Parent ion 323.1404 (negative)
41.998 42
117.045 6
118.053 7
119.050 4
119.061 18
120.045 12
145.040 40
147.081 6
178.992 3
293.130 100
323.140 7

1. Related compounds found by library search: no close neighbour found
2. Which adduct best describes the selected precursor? [M-H]-
3. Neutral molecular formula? C19H20N2O3
4. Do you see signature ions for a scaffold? 41.998 = cyanate
5. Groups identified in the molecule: amide, benzene ring, pyridine
6. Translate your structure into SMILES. O=C(Nc1cnc2c(c1)COCC2)c1cccc(C2CCOC2)c1
7. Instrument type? Orbitrap ID-X
8. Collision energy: 60% (normalized)
